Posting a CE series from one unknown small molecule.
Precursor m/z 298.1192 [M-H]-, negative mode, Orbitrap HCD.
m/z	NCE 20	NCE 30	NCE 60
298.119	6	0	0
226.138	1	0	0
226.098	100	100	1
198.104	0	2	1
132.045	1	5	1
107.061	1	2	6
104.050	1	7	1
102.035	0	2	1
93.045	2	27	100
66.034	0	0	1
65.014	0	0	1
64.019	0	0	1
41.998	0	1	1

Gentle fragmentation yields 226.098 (C13H12N3O-) as the main ion, while stronger fragmentation makes 93.045 (C5H5N2-) the main ion.
1. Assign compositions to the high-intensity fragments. 226.098 C13H12N3O-, 93.045 C5H5N2-
2. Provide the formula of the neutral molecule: C16H17N3O3
3. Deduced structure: Cc1cc(C(=O)N(CCC(=O)O)Cc2ccccc2)ncn1
